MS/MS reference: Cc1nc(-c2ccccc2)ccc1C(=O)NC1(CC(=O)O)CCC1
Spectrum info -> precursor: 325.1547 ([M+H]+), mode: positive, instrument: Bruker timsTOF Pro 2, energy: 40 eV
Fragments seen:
strong (>30%): 168.0817 [C12H10N+] 196.0764 [C13H10NO+]
medium (5-30%): 213.1029 [C13H13N2O+] 253.1336 [C16H17N2O+] 325.1550 [C19H21N2O3+]
weak (<5%): 141.0706 279.1141 [C17H15N2O2+] 297.1245 [C17H17N2O3+]
CCS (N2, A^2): 182.9
